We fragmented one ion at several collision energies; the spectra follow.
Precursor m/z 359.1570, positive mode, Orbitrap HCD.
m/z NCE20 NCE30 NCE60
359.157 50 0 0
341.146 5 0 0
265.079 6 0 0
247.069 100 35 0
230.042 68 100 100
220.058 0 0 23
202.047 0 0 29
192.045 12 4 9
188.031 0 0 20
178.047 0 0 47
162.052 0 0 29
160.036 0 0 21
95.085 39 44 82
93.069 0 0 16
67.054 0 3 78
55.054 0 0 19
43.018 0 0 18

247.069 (C10H10F3N2O2+) is most intense at low collision energy but is overtaken by 230.042 (C10H7F3NO2+) at high collision energy.
adduct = [M+H]+
fragments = 247.069 C10H10F3N2O2+; 230.042 C10H7F3NO2+; 202.047 C9H7F3NO+; 192.045 C10H7FNO2+; 188.031 C8H5F3NO+; 162.052 C7H7F3N+; 160.036 C7H5F3N+; 95.085 C7H11+
formula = C17H21F3N2O3
smiles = CC(=O)Nc1cc(C(=O)NC2CCC(CO)CC2)cc(C(F)(F)F)c1
